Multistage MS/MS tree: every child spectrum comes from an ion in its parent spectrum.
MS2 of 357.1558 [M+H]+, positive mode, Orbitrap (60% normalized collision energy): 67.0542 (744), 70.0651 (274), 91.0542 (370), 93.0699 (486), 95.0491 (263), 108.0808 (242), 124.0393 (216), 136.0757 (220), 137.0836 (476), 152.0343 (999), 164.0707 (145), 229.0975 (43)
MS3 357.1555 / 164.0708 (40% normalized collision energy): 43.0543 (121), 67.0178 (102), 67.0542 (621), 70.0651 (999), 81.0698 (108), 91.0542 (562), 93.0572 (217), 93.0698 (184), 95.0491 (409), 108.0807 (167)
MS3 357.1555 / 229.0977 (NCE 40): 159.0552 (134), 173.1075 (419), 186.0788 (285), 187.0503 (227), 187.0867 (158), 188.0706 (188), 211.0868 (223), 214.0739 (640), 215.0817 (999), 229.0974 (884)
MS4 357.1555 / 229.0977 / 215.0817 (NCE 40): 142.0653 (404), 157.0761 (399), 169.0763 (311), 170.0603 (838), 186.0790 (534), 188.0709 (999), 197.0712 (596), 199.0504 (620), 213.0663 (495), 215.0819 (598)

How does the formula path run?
C18H21N4O4+, minus C9H11N3O2 gives C9H10NO2+
C18H21N4O4+, minus C5H8N2O2 gives C13H13N2O2+, minus CH2 gives C12H11N2O2+
FORMULA	C18H20N4O4
SMILES	c1(C(N)=O)ncoc1C1C2CC1N(C(=O)c1cc(C(C)C)[nH]c(=O)c1)C2
